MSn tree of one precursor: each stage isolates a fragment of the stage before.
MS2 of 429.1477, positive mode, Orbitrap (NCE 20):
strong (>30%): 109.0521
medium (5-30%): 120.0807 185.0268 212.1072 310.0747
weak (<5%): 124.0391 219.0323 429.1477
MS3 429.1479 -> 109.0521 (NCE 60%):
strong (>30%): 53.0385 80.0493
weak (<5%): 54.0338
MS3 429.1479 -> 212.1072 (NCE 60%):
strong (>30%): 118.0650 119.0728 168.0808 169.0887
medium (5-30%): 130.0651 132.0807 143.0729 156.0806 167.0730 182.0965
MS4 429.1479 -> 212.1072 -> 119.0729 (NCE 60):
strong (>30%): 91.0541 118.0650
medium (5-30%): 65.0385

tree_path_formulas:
C22H25N2O5S+ -(C16H18NO4S)-> C6H7NO+
C22H25N2O5S+ -(C8H11NO4S)-> C14H14NO+ -(C6H5O)-> C8H9N+
- What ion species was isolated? [M+H]+
- Based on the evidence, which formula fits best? C22H24N2O5S
- In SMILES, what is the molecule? N1(C(CNS(=O)(=O)c2cc(OC)ccc2OC)c2ccco2)CCc2ccccc21
